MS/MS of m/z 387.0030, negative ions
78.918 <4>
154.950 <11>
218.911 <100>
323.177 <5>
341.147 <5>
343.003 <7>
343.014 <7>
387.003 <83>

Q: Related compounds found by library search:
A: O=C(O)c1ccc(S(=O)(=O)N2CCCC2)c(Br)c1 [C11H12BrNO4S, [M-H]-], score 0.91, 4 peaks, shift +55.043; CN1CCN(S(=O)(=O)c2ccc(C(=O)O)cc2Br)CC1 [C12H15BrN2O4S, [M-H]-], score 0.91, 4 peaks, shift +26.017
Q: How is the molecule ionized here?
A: [M-H]-
Q: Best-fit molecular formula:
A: C14H17BrN2O4S
Q: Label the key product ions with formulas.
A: 343.014 C13H16BrN2O2S-, 218.911 C6H4BrO2S-, 154.950 C6H4Br-, 78.918 Br-
Q: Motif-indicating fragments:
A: 78.918 = bromide
Q: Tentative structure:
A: O=C(O)c1ccc(S(=O)(=O)N2CCN(C3CC3)CC2)c(Br)c1
Q: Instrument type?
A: Bruker timsTOF Pro 2
Q: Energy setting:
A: 20 eV
Q: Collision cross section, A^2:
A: 195.3
